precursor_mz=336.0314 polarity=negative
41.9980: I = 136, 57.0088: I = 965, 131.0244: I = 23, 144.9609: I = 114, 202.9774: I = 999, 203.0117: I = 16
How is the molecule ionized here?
[M-H]-
Formula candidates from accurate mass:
C7H12F4N5O2PS (+0.4 ppm), C15H13Cl2N3O2 (+0.6 ppm), C10H10ClF2N5O4 (-0.8 ppm), C11H5F2N7O4 (+4.7 ppm); 50 CHNOPSFCl formulas within 5 ppm
Neutral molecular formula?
C15H13Cl2N3O2
Can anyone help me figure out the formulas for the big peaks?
57.0088 CHN2O-; 41.9980 CNO-
What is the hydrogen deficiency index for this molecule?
10
Report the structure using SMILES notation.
Cc1cccc(NC(=O)NNC(=O)c2ccc(Cl)c(Cl)c2)c1
MS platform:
Orbitrap ID-X
Collision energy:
60% (normalized)
